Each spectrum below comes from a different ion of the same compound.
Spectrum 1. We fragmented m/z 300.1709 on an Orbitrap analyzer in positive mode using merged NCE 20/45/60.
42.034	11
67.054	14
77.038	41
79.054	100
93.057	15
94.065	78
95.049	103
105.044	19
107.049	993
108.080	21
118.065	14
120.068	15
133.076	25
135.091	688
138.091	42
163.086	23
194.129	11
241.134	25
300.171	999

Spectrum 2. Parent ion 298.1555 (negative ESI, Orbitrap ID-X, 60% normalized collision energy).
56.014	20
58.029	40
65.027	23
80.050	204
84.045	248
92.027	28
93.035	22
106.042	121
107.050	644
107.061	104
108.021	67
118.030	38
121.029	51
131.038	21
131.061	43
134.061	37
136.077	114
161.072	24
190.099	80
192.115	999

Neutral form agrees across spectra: 299.1636 from 300.1709 as [M+H]+; 299.1628 from 298.1555 as [M-H]-.
- Molecular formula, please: C17H21N3O2
- Identify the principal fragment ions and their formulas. from the [M-H]- precursor, 192.115 C10H14N3O-; 107.050 C7H7O-; 106.042 C7H6O-; 84.045 C4H6NO-; 80.050 C5H6N-
- Molecular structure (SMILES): CN(Cc1cccc(O)c1)C(=O)C1CCc2cnn(C)c2C1
